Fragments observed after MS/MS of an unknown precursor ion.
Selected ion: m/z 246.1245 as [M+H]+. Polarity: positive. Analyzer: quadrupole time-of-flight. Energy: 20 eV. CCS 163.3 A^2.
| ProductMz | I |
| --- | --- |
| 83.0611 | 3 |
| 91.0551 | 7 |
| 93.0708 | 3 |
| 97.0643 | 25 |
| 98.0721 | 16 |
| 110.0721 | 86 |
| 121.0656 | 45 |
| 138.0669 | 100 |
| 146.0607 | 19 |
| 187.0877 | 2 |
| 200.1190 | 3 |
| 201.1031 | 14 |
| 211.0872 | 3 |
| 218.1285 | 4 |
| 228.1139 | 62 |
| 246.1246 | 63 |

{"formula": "C13H15N3O2", "smiles": "Cc1cccc(OCC(=O)Nc2cc(C)n[nH]2)c1"}
